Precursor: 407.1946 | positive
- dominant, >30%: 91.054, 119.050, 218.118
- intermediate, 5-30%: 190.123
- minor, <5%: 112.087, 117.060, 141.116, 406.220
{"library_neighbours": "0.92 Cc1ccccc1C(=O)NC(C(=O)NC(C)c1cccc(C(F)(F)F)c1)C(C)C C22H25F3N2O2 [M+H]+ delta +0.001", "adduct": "[M+H]+", "neutral_mass": "406.1868", "formula": "C22H25F3N2O2", "groups": "amide; benzene ring; trifluoromethyl", "smiles": "C(C)(C)C(NC(=O)c1ccccc1C)C(=O)NC(C)c1ccc(C(F)(F)F)cc1", "instrument": "Bruker timsTOF Pro 2", "collision_energy": "20/40/60 eV combined", "ccs": "205.4"}
